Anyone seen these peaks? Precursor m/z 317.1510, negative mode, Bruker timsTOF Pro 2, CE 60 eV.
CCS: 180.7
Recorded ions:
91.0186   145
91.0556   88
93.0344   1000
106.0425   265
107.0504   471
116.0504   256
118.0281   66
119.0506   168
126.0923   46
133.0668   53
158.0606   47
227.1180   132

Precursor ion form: [M-H]-
Uncharged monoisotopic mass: 318.1580
Proposed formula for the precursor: C17H21N2O4-
Key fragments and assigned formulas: 107.0504 C7H7O-, 106.0425 C7H6O-, 93.0344 C6H5O-
m/z 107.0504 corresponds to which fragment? C7H7O-
What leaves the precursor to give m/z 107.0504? C10H14N2O3
What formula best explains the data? C17H22N2O4
Index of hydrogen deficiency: 8
What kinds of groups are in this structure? carboxylic acid, amide, tertiary amine, benzene ring, piperidine
Give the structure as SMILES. O=C(O)c1cccc2c1OCCN(CC(=O)N1CCCCC1)C2
